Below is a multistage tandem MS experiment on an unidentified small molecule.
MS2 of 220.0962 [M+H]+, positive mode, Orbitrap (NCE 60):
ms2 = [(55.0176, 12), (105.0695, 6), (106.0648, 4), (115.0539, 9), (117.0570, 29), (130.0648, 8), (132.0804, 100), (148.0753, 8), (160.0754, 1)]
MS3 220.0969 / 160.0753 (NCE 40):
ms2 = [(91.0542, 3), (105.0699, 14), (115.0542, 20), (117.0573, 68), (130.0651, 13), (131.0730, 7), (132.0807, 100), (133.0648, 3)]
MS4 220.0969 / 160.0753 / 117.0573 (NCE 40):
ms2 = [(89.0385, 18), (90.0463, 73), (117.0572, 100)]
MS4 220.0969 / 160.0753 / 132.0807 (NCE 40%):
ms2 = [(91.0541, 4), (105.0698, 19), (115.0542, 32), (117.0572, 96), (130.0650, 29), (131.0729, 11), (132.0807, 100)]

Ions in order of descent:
C12H14NO3+, minus C2H4O2 gives C10H10NO+, minus C2H3O gives C8H7N+
C12H14NO3+, minus C2H4O2 gives C10H10NO+, minus CO gives C9H10N+
1. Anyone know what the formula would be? C12H13NO3
2. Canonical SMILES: OC(=O)CCN1C(=O)CCc2ccccc21
